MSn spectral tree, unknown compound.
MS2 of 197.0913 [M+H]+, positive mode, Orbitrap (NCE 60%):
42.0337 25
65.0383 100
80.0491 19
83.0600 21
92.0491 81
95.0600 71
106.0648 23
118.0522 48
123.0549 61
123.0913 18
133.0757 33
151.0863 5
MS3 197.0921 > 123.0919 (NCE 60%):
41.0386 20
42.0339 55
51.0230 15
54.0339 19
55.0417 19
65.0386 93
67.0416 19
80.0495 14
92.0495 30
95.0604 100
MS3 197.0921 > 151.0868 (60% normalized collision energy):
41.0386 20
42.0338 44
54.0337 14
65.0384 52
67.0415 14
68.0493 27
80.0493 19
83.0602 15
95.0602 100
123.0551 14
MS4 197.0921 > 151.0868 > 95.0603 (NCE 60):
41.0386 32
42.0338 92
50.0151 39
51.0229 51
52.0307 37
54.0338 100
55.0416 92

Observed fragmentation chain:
C9H13N2O3+ -(C2H2O3)-> C7H11N2+
C9H13N2O3+ -(CH2O2)-> C8H11N2O+ -(C3H4O)-> C5H7N2+
Best-fit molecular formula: C9H12N2O3. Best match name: 1-methyl-3-(oxolan-3-yl)-1H-pyrazole-4-carboxylic acid. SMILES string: n1c(C2CCOC2)c(C(=O)O)cn1C.
